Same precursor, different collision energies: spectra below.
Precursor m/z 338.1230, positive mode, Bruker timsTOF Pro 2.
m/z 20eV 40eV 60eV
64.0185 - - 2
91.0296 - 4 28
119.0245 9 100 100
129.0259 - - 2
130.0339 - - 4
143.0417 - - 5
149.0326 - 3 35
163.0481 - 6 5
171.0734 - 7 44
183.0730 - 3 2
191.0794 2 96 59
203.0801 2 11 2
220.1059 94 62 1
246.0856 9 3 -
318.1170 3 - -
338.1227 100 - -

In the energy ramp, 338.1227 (C15H15F3N5O+) starts as the base peak and 119.0245 (C6H3N2O+) ends as it.
- Precursor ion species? [M+H]+
- Write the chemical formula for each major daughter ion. 220.1059 C9H13F3N3+; 203.0801 C9H10F3N2+; 191.0794 C8H10F3N2+; 171.0734 C8H9F2N2+; 149.0326 C5H4F3N2+; 119.0245 C6H3N2O+; 91.0296 C5H3N2+
- Molecular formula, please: C15H14F3N5O
- Suggested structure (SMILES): c1(C(F)(F)F)cnc(C2CCCN(C(=O)c3c[nH]c(C#N)c3)C2)[nH]1
- Identify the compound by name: 4-{3-[5-(trifluoromethyl)-1H-imidazol-2-yl]piperidine-1-carbonyl}-1H-pyrrole-2-carbonitrile
